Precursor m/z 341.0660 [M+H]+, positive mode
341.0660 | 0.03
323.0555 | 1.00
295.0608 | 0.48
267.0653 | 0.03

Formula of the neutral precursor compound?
C18H12O7
Losses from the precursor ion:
H2O (water) to 323.0555
Functional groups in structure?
phenol; alcohol; methoxy; benzene ring
Which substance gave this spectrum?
Austocystin I
Give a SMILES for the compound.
COc1c2c(cc3oc4cccc(O)c4c(=O)c13)OC1OC=CC21O
Which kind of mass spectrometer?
Orbitrap ID-X
Which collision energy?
NCE 30
